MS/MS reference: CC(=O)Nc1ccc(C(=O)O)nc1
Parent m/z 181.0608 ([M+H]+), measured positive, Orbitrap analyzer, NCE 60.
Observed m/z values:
M/Z | 41.0384 | 42.0337 | 43.0177 | 53.0384 | 54.0336 | 56.0492 | 66.0335 | 67.0175 | 67.0413 | 79.0287 | 80.0491 | 84.0440 | 92.0366 | 93.0444 | 94.0284 | 95.0362 | 107.0601 | 111.0550 | 135.0550
intensity | 11 | 15 | 11 | 13 | 39 | 26 | 18 | 4 | 3 | 11 | 100 | 3 | 3 | 8 | 28 | 4 | 24 | 34 | 37
